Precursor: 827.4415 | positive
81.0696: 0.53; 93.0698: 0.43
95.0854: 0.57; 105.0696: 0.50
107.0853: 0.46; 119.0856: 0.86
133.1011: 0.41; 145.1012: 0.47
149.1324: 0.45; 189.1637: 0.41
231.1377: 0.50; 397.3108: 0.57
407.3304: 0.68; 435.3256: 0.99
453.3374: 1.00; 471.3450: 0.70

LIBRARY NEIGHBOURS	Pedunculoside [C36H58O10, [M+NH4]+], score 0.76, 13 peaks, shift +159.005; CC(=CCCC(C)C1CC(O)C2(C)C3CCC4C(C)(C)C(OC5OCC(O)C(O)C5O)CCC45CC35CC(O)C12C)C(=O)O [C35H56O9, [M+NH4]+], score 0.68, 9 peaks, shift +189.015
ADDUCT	[M+H]+
FORMULA	C42H66O16
PRECURSOR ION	C42H67O16+
FRAGMENTS	453.3374 C30H45O3+; 435.3256 C30H43O2+; 119.0856 C9H11+
SMILES	CC1(C)CCC2(C(=O)OC3OC(CO)C(O)C(O)C3O)CCC3(C)C(=CCC4C5(C)CCC(OC6OC(C(=O)O)C(O)C(O)C6O)C(CO)(CO)C5CCC43C)C2C1
INSTRUMENT	Orbitrap ID-X, MSn scans merged into one pseudo-MS2
COLLISION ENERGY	stepped or merged NCE 15/20/40/60
